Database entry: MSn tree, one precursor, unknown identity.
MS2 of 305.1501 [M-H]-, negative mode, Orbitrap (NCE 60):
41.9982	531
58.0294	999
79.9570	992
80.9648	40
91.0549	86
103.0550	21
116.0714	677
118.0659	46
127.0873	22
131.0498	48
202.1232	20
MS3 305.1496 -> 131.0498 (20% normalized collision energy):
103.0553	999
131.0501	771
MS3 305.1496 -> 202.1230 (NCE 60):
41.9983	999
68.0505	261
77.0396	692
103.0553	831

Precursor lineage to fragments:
C16H21N2O4- -(C7H14N2O3)-> C9H7O-
C16H21N2O4- -(C3H5NO3)-> C13H16NO-
FORMULA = C16H22N2O4
CLASS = Amino acids, peptides, and analogues
NAME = acetyl-phenylalanylvaline
SMILES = C(C)(=O)NC(Cc1ccccc1)C(=O)NC(C(=O)O)C(C)C
